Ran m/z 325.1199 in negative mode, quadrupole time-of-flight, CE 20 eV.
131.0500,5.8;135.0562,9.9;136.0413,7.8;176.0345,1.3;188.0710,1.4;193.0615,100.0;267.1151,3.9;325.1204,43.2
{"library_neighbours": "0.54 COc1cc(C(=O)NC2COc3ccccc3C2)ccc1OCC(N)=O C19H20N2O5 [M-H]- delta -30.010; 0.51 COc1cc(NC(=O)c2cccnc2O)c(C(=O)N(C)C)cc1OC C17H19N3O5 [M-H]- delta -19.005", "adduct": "[M-H]-", "formula": "C18H18N2O4", "fragments": "267.1151 C16H15N2O2-, 193.0615 C9H9N2O3-, 136.0413 C7H6NO2-, 131.0500 C9H7O-", "smiles": "NC(=O)c1cccc(OCC(=O)NC2CCc3c(O)cccc32)c1", "name": "3-{[(4-hydroxy-2,3-dihydro-1H-inden-1-yl)carbamoyl]methoxy}benzamide"}
